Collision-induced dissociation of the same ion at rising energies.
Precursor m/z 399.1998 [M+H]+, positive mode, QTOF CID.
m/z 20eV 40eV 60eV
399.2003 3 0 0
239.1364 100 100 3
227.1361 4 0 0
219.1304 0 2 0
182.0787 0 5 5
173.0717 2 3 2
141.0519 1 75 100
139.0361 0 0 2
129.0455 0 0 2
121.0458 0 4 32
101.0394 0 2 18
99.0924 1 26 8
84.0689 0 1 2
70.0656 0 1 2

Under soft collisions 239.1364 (C13H17F2N2+) leads; under hard collisions 141.0519 (C8H7F2+) leads.
Candidate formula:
C22H24F2N4O
Tentative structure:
CC(c1ccc(F)cc1F)N1CCN(CCc2nc3ccccc3c(=O)[nH]2)CC1
